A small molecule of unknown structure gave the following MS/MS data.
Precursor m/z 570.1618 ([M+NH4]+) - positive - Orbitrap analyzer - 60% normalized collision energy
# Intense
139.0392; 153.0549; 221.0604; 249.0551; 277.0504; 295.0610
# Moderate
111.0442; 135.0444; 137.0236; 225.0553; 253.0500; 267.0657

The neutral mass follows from [M+NH4]+ as 570.1618 - 18.0338 = 552.1280 Da.
Considering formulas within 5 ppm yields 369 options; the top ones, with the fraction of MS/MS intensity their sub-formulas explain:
C27H28ClF2O6P -0.1 ppm, 100%
C27H22F2N4O5S +0.1 ppm, 100%
C29H20N4O8 -0.3 ppm, 100%
C26H28F3N2O2PS2 -0.4 ppm, 100%
C28H24O12 +2.2 ppm, 100%
Coverage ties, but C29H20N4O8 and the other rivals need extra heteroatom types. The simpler C28H24O12 is right (+2.2 ppm; RDBE 17).
Major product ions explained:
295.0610 C17H11O5+, loss of C11H17NO7
277.0504 C17H9O4+, loss of C11H19NO8
249.0551 C16H9O3+, loss of C12H19NO9
225.0553 C14H9O3+, loss of C14H19NO9
221.0604 C15H9O2+, loss of C13H19NO10
153.0549 C8H9O3+, loss of C20H19NO9
139.0392 C7H7O3+, loss of C21H21NO9
Fragments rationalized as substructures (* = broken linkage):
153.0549 *OC(*)Cc1ccc(O)c(O)c1
139.0392 *OC(*)c1ccc(O)c(O)c1
Predicted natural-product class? Shikimates and Phenylpropanoids > Lignans
Reported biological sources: Salvia miltiorrhiza, Lithospermum erythrorhizon
Spectrum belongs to Monomethyl lithospermate (C28H24O12); structure given as COC(=O)C1c2c(C=CC(=O)OC(Cc3ccc(O)c(O)c3)C(=O)O)ccc(O)c2OC1c1ccc(O)c(O)c1.
